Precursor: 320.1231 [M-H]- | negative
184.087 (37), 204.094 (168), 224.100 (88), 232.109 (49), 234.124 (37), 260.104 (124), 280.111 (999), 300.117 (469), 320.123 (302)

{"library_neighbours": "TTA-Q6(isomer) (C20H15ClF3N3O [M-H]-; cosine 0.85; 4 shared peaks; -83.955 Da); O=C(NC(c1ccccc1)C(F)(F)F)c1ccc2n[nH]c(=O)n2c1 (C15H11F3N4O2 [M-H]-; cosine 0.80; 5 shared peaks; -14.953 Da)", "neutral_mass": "321.1300", "candidate_formulas": "C13H18F3N3O3 (+1.1 ppm), C18H24ClNS (-4.4 ppm), C8H21F2N5O4S (+6.7 ppm); 40 CHNOPSFCl formulas within 10 ppm", "formula": "C13H18F3N3O3", "groups": "carboxylic acid; methoxy; tertiary amine; pyrrolidine; imidazole; trifluoromethyl", "smiles": "COCC1(C(=O)O)CCCN1Cc1nccn1CC(F)(F)F", "instrument": "Bruker timsTOF Pro 2", "collision_energy": "20 eV", "ccs": "165.7"}
